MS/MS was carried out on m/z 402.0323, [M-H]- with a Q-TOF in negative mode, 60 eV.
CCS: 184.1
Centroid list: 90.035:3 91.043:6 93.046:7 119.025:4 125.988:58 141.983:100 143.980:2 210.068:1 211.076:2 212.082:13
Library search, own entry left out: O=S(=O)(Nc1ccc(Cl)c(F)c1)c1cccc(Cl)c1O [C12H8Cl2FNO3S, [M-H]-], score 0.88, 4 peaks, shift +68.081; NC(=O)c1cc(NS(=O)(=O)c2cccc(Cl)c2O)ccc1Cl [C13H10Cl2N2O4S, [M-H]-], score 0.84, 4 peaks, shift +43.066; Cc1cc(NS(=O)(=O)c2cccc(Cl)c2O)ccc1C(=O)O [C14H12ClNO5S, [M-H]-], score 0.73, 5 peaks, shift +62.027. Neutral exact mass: 403.0394. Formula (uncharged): C18H14ClN3O4S. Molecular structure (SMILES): O=C(Nc1ccncc1)c1cccc(NS(=O)(=O)c2cccc(Cl)c2O)c1.
